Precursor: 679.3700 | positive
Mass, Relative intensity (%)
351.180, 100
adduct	[2M+Na]+
formula	C18H24N4O2
precursor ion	C36H48N8NaO4+
fragments	351.180 C18H24N4NaO2+
instrument	Bruker timsTOF Pro 2
collision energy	40 eV
ccs	258.4
